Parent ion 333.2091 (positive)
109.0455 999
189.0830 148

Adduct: [M+H]+
Candidate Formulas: C18H25FN4O (+1.8 ppm), C17H30ClFN2O (-3.8 ppm), C19H34Cl2 (-5.8 ppm); 22 CHNOPSFCl formulas within 10 ppm
Formula: C18H25FN4O
Fragments: 189.0830 C11H10FN2+; 109.0455 C7H6F+
Diagnostic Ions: 109.0455 = fluorobenzyl
Smiles: CC1CN(Cc2cnn(Cc3ccc(F)cc3)c2)CCN1CCO
Instrument: Bruker timsTOF Pro 2
Collision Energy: 40 eV
Ccs: 184.4
